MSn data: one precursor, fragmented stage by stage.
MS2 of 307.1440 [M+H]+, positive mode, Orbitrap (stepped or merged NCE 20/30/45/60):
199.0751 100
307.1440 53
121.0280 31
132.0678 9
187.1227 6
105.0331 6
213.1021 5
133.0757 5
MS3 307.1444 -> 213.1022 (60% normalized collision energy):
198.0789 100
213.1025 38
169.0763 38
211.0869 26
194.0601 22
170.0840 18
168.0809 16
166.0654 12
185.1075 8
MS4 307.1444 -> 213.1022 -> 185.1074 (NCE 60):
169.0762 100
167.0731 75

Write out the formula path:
C19H19N2O2+ -(C6H6O)-> C13H13N2O+ -(CO)-> C12H13N2+
formula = C19H18N2O2
smiles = Nc1ccccc1NC1=C2C(=O)c3ccccc3OC2CCC1
